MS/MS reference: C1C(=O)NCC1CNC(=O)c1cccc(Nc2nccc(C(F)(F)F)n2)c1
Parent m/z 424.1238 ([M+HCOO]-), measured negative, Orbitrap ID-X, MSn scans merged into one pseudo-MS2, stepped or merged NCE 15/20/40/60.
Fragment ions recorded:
[m=41.9983 h=0.08 "CNO-", m=65.0143 h=0.02, m=68.9956 h=0.07 "CF3-", m=82.0296 h=0.49 "C4H4NO-", m=117.0458 h=0.03 "C7H5N2-", m=139.0513 h=0.05 "C6H7N2O2-", m=162.0282 h=0.29 "C5H3F3N3-", m=238.0596 h=0.25 "C11H7F3N3-", m=378.1181 h=1.00 "C17H15F3N5O2-"]
